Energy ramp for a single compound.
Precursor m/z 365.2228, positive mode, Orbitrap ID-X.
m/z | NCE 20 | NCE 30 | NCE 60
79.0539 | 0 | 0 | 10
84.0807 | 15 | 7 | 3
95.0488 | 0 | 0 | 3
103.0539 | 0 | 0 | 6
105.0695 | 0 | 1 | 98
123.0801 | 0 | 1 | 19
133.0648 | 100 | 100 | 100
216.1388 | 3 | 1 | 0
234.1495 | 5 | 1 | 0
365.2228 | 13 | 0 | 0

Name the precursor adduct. [M+H]+
Formula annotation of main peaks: 133.0648 C9H9O+, 105.0695 C8H9+, 84.0807 C5H10N+
Deduce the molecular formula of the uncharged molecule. C23H28N2O2
Can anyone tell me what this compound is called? N-[1-(2,3-dimethylbenzoyl)-3-methylpyrrolidin-3-yl]-2,3-dimethylbenzamide
Proposed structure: Cc1cccc(C(=O)NC2(C)CCN(C(=O)c3cccc(C)c3C)C2)c1C
